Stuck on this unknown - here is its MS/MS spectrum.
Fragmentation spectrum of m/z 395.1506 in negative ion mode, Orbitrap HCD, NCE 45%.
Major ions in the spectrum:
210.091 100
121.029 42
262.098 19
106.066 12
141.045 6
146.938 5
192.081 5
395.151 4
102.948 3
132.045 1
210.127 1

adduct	[M-H]-
neutral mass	396.1586
precursor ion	C24H19N4O2-
fragments	262.098 C16H12N3O-, 141.045 C9H5N2-, 106.066 C7H8N-
formula	C24H20N4O2
smiles	Cc1ccccc1NC(=O)c1cnn(-c2ccccc2)c1NC(=O)c1ccccc1
